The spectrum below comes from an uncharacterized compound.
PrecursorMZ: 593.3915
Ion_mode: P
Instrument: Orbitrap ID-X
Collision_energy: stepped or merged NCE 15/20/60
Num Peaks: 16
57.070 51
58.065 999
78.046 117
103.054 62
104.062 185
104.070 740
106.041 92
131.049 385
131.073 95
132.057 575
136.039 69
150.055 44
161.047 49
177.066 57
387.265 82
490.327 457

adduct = [M+H]+
neutral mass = 592.3836
fragments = 490.327 C27H44N3O5+; 387.265 C23H35N2O3+; 177.066 C9H9N2O2+; 136.039 C7H6NO2+; 104.070 C4H10NO2+; 78.046 C6H6+; 58.065 C3H8N+; 57.070 C4H9+
diagnostic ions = 58.065 = dimethyliminium; 57.070 = butyl cation
formula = C31H52N4O7
rdbe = 8
groups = ester; amide; tertiary amine; nitro; benzene ring; long alkyl chain
smiles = CCCCCCCCCCCCCC(=O)NC(COC(=O)CN(C)C)C(OC(=O)CN(C)C)c1ccc([N+](=O)[O-])cc1
